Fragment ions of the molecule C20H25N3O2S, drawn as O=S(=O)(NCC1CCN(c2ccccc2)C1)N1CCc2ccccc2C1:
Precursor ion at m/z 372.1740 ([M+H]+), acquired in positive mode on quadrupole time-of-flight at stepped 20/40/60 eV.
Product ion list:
(104.051 0.07) = C7H6N+,(106.066 0.16) = C7H8N+,(130.066 0.06) = C9H8N+,(131.074 0.06) = C9H9N+,(134.097 0.21) = C9H12N+,(143.074 0.05) = C10H9N+,(146.097 0.37) = C10H12N+,(158.097 0.23) = C11H12N+,(239.086 1.00),(372.174 0.50) = C20H26N3O2S+
